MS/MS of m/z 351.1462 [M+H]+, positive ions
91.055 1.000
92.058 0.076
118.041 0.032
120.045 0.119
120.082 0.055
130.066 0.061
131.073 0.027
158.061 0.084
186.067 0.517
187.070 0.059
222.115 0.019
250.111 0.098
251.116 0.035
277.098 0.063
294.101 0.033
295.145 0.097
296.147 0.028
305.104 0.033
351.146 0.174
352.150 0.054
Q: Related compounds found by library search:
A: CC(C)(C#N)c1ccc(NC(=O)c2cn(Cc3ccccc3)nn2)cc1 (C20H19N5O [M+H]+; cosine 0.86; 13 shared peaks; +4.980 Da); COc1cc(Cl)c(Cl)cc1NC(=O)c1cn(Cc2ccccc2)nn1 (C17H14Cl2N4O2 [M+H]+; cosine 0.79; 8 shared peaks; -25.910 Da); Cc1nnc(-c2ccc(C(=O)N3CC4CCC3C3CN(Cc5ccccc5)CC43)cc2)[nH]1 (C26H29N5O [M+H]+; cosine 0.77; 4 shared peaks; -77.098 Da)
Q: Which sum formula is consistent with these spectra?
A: C19H18N4O3
Q: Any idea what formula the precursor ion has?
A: C19H19N4O3+
Q: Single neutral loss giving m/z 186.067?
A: C9H11NO2
Q: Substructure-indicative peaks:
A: 91.055 = benzyl/tropylium
Q: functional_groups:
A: ester, amide, benzene ring
Q: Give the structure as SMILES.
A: C(C)OC(=O)c1ccc(NC(=O)c2cn(Cc3ccccc3)nn2)cc1
Q: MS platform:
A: Bruker timsTOF Pro 2
Q: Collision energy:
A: 20 eV
Q: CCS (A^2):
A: 179.9
